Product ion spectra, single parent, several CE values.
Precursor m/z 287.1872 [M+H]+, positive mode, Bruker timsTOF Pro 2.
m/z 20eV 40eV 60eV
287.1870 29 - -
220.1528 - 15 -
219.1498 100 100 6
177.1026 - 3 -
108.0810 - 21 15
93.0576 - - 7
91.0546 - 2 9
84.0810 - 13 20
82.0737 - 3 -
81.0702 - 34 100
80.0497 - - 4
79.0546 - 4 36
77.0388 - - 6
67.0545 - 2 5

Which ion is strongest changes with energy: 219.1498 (C13H19N2O+) at the low end, 81.0702 (C6H9+) at the high end.
Question: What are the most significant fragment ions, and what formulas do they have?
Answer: 219.1498 C13H19N2O+; 108.0810 C7H10N+; 84.0810 C5H10N+; 81.0702 C6H9+; 79.0546 C6H7+
Question: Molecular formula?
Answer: C16H22N4O
Question: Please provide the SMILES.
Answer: C1CCCC(C#N)(C(=O)N2CCCC2Cn2cccn2)C1
